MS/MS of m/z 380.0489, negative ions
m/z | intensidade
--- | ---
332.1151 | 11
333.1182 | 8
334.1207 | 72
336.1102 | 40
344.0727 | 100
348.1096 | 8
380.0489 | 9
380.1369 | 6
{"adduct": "[M+Cl]-", "formula": "C15H20ClNO4S", "precursor_ion": "C15H20Cl2NO4S-", "rdbe": "6", "smiles": "Cc1ccc(Cl)cc1S(=O)(=O)N1CCCC(CCC(=O)O)C1", "instrument": "Orbitrap ID-X", "collision_energy": "NCE 15"}
